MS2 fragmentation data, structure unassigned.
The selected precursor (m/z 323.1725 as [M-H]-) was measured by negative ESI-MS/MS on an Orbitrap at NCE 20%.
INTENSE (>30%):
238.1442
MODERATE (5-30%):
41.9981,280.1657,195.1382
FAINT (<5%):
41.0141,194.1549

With [M-H]- as the ion type, we get M = 323.1725 + 1.0073 = 324.1798.
Exam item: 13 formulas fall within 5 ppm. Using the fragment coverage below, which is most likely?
C15H24N4O4 +0.1 ppm, 100%
C13H26F2N4OS +0.7 ppm, 100%
C9H25N8O3P +3.2 ppm, 100%
Rather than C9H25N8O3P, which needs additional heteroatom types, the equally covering C15H24N4O4 is selected (+0.1 ppm, RDBE 6).
So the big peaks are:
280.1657 C14H22N3O3-, loss of isocyanic acid (CHNO)
195.1382 C12H19O2-, loss of C3H4N4O2
194.1549 C12H20NO-, loss of C3H3N3O3
41.9981 CNO-, loss of C14H23N3O3; cyanate
41.0141 CHN2-, loss of C14H22N2O4
The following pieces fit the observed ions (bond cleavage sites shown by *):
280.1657 *c1noc(C(CCCC2CCCCC2)CC(=O)NO)n1
194.1549 *NC(=O)CC(*)CCCC1CCCCC1
Answer: C15H24N4O4, C(CCC(CC(=O)NO)c1nc(C(N)=O)no1)C1CCCCC1
